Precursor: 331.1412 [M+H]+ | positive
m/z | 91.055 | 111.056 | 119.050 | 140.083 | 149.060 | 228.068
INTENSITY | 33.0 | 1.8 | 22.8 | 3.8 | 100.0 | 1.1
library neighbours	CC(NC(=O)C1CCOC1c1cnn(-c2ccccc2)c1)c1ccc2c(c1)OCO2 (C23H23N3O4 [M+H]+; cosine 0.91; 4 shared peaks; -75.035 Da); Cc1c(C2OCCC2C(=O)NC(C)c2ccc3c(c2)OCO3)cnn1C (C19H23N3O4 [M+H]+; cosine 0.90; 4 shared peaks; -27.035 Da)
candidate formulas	C13H27FO4S2 (+1.3 ppm), C16H18N4O4 (+3.4 ppm), C10H19N8O3P (+6.5 ppm), C15H22O8 (+7.4 ppm), C13H24F2O5S (+8.1 ppm); 56 CHNOPSFCl formulas within 10 ppm
formula	C16H18N4O4
fragments	149.060 C9H9O2+, 119.050 C8H7O+, 91.055 C7H7+
diagnostic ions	91.055 = benzyl/tropylium
smiles	CC(NC(=O)NCc1nc(C2CC2)no1)c1ccc2c(c1)OCO2
name	1-[1-(1,3-dioxaindan-5-yl)ethyl]-3-[(3-cyclopropyl-1,2,4-oxadiazol-5-yl)methyl]urea
instrument	Bruker timsTOF Pro 2
collision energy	stepped 20/40/60 eV
ccs	240.1
